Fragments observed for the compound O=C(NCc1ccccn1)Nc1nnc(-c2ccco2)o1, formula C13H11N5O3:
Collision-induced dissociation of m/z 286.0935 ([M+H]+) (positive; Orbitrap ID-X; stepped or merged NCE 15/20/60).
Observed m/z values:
# HIGH (above 30% of base peak)
110.0599; 135.0554 [C7H7N2O+]
# MID (5-30%)
65.0385; 92.0495 [C6H6N+]; 109.0761 [C6H9N2+]; 152.0457 [C6H6N3O2+]
# LOW (below 5%)
81.0446; 107.0240 [C5H3N2O+]; 109.0397 [C5H5N2O+]; 135.0190 [C6H3N2O2+]
